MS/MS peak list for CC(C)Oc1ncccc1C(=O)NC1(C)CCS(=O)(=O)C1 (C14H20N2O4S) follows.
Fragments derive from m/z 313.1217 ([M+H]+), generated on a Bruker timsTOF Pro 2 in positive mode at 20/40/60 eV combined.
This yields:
94.029:21 121.040:14 122.024:100 139.051:7 164.071:18 271.075:33 313.123:3
